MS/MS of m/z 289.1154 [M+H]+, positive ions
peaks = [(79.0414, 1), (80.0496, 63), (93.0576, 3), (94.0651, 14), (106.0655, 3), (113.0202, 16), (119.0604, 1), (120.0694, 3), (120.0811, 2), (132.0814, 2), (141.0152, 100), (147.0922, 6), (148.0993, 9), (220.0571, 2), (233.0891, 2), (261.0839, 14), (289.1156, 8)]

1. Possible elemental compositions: C18H18ClF (+0.1 ppm), C11H12N8O2 (-0.7 ppm), C9H21ClN2O6 (-2.4 ppm), C16H14F2N2O (+2.4 ppm), C12H20ClF3O2 (-7.9 ppm); 34 CHNOPSFCl formulas within 10 ppm
2. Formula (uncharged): C16H14F2N2O
3. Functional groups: amide, benzene ring, pyridine, pyrrolidine, aryl fluoride
4. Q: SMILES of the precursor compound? O=C(c1cc(F)cc(F)c1)N1CCCC1c1ccncc1
5. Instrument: Bruker timsTOF Pro 2
6. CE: 40 eV
7. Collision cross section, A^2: 170.4
